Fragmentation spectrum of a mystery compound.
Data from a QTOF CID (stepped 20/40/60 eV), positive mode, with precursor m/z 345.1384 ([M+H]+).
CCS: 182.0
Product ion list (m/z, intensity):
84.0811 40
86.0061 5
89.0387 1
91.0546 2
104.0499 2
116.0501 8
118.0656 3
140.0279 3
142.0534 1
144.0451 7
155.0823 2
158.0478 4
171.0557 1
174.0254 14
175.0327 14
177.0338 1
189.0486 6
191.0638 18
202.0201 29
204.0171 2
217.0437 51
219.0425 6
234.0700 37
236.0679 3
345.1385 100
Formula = C17H20N4O2S
Rdbe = 10
Groups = amide, lactam, thioether, benzene ring, imidazole
Smiles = CSc1ncc(C(=O)NC2CCCCNC2=O)n1-c1ccccc1
